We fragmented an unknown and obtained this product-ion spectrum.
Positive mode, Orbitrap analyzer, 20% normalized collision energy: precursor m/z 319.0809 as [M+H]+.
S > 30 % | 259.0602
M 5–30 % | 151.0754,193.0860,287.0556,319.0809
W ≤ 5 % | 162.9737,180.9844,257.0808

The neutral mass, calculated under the [M+H]+ assumption, is 319.0809 - 1.0073 = 318.0736 Da.
Even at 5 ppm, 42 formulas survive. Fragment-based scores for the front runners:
C14H16F2O4S -0.4 ppm, 95%
C16H14O7 -1.0 ppm, 95%
C8H16ClFN4O6 -1.9 ppm, 95%
Result: C16H14O7 (-1.0 ppm, RDBE 10). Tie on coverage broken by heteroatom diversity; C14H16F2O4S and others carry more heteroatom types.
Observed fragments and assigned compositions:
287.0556 C15H11O6+, loss of methanol (CH4O)
259.0602 C14H11O5+, loss of C2H4O2
Substructures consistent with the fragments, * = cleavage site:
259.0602 *C1c2c(oc3cc(CO)cc(O)c3c2=O)C=CC1O
Hit: AGI-B4, C16H14O7, COC(=O)C1c2c(oc3cc(CO)cc(O)c3c2=O)C=CC1O
Biosynthetic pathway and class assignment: Polyketides; Xanthones; Methyl xanthones
Family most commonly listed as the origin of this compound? Trichocomaceae
